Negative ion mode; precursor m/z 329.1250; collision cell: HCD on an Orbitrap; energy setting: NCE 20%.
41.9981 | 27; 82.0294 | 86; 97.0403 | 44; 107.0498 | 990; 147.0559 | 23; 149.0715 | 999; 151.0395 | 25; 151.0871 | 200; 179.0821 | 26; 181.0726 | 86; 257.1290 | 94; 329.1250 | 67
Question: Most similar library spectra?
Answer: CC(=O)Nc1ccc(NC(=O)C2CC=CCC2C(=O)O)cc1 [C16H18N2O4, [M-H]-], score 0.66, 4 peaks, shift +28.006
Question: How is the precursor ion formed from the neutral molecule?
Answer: [M-H]-
Question: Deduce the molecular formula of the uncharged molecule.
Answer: C16H18N4O4
Question: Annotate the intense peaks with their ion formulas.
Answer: 181.0726 C7H9N4O2-; 107.0498 C7H7O-; 82.0294 C4H4NO-
Question: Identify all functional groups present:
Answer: carboxylic acid; amide; benzene ring; pyrrolidine
Question: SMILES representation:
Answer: O=C(O)Cn1cc(C(=O)N2CCC(OCc3ccccc3)C2)nn1
